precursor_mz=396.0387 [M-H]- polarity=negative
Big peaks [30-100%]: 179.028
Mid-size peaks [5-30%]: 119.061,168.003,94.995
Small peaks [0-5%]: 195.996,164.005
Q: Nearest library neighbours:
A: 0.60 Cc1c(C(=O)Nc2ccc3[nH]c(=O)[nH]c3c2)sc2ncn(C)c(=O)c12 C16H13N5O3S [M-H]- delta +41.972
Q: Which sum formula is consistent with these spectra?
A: C17H14ClF2N3O2S
Q: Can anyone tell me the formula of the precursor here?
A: C17H13ClF2N3O2S-
Q: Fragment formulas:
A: 179.028 C8H7N2OS-
Q: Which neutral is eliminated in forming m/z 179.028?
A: C9H6ClF2NO
Q: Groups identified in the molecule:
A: amide, benzene ring, thiophene, pyrimidine, aryl chloride
Q: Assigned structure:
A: Cc1c(C(=O)NCC(F)(F)c2ccc(Cl)cc2)sc2ncn(C)c(=O)c12
Q: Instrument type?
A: Bruker timsTOF Pro 2
Q: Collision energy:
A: 40 eV
Q: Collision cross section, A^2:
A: 256.0
